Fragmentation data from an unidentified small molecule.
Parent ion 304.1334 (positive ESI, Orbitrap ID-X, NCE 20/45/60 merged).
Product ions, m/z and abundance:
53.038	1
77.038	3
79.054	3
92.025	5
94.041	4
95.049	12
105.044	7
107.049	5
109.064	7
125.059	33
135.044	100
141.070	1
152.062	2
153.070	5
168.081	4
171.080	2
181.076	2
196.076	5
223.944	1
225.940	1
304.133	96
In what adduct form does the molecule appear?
[M+H]+
Elemental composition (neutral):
C20H17NO2
What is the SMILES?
COc1cccc(C(=O)Nc2cccc(-c3ccccc3)c2)c1
